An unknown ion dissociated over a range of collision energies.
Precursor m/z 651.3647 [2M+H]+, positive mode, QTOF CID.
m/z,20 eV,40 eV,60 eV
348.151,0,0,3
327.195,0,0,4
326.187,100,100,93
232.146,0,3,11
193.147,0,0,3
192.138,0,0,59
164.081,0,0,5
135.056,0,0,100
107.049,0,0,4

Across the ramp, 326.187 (C19H24N3O2+) is the base peak at the low end and 135.056 (C7H7N2O+) at the high end.
- Which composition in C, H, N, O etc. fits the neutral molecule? C19H23N3O2
- Suggested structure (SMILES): c1cccc(OCC2CCCN(C(=O)c3n[nH]c4c3CCC4)C2)c1
- Library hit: 1-{1H,4H,5H,6H-cyclopenta[c]pyrazole-3-carbonyl}-3-(phenoxymethyl)piperidine
